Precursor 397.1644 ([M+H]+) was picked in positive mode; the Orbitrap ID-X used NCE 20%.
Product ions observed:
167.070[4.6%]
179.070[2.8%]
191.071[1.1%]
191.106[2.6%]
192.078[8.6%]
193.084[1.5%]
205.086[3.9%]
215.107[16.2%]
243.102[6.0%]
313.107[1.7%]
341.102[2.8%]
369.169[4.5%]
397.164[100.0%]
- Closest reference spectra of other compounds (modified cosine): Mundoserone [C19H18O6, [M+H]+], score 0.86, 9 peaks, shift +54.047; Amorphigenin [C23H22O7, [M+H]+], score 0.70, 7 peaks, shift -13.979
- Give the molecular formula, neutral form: C23H24O6
- Title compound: Dihydrorotenone
- Tentative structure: COc1cc2c(cc1OC)C1C(=O)c3ccc4c(c3OC1CO2)CC(C(C)C)O4
- Which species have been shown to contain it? Tephrosia candida
